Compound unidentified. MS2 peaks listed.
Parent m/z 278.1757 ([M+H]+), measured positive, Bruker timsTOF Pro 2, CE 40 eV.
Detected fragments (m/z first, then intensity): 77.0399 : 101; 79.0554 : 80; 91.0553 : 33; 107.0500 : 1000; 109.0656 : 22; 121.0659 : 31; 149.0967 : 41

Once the [M+H]+ adduct is accounted for, M = 278.1757 - 1.0073 = 277.1684 Da.
Neutral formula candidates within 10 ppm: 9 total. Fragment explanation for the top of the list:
C16H23NO3 +2.3 ppm, 100%
C14H20FN5 -6.7 ppm, 20%
C9H20FN7O2 +7.8 ppm, 19%
Alternative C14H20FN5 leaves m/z 107.0500 unexplained; C16H23NO3 annotates it as C7H7O+.
Chosen: C16H23NO3. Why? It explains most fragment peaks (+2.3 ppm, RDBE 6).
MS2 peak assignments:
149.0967 C10H13O+, loss of C6H11NO2
121.0659 C8H9O+, loss of C8H15NO2
107.0500 C7H7O+, loss of C9H17NO2
91.0553 C7H7+, loss of C9H17NO3; benzyl/tropylium
79.0554 C6H7+, loss of C10H17NO3
77.0399 C6H5+, loss of C10H19NO3; phenyl
The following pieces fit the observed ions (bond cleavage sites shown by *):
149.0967 *Cc1ccccc1OC(C)C
107.0500 *Cc1ccccc1O*
91.0553 *Cc1ccccc1*
79.0554 *c1ccccc1*
The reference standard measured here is rac-(3R,4R)-4-methyl-1-{[2-(propan-2-yloxy)phenyl]methyl}pyrrolidine-3-carboxylic acid, C16H23NO3, C(C)(C)Oc1ccccc1CN1CC(C)C(C(=O)O)C1.
Chiral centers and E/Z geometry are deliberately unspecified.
